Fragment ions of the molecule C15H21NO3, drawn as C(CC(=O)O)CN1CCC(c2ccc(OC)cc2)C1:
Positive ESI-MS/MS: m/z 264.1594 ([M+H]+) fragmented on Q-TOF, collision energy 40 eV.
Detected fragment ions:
intense (over 30%) at m/z 70.0661, 87.0449, 98.0606.
moderate (5 to 30%) at m/z 91.0548, 116.0711, 121.0656, 146.0733, 161.0966.
CCS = 164.4
